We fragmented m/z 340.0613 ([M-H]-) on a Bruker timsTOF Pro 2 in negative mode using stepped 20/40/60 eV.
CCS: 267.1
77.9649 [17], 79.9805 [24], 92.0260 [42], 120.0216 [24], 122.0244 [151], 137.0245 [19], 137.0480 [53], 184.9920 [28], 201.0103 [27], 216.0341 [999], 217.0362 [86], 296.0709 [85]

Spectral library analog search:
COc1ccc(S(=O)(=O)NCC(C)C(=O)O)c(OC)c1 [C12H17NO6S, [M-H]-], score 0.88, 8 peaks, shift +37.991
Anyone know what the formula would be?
C13H15N3O6S
So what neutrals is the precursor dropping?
CO2 (carbon dioxide) to 296.0709
Compound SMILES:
COc1ccc(OC)c(S(=O)(=O)Nc2cc(C(=O)O)n(C)n2)c1
